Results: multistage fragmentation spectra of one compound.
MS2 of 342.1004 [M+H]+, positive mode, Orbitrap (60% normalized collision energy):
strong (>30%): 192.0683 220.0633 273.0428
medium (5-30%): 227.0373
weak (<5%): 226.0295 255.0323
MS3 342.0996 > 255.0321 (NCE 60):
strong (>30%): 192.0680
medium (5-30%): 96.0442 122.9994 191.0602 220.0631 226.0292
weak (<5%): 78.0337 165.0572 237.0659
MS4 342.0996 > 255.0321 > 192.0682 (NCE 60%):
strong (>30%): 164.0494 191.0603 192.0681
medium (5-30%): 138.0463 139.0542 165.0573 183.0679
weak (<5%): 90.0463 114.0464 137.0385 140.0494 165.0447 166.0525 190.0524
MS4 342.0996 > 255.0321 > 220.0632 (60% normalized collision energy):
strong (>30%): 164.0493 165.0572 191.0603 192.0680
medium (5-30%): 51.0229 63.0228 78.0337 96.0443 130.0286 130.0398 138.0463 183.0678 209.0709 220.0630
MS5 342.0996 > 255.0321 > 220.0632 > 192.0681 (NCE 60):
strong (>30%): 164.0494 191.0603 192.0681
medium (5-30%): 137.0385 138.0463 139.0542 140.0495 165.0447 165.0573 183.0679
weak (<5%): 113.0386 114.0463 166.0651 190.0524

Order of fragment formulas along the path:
C18H17ClN3O2+ -(C4H9NO)-> C14H8ClN2O+ -(CClO)-> C13H8N2+
C18H17ClN3O2+ -(C4H9NO)-> C14H8ClN2O+ -(Cl)-> C14H8N2O+ -(CO)-> C13H8N2+
{"formula": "C18H16ClN3O2", "name": "4-[3-(4-CHLOROPHENYL)IMIDAZO[1,2-A]PYRIDINE-2-CARBONYL]MORPHOLINE", "smiles": "O=C(c1nc2ccccn2c1-c1ccc(Cl)cc1)N1CCOCC1"}
